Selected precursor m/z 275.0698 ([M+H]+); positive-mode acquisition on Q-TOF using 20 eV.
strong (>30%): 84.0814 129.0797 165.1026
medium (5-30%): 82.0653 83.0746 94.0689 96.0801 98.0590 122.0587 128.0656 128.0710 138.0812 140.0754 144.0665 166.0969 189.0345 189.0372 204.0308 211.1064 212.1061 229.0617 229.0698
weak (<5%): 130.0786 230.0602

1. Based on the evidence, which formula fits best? C10H14N2O5S
2. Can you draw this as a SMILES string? CC(C(=O)O)N(C1CC1)S(=O)(=O)Cc1ccon1
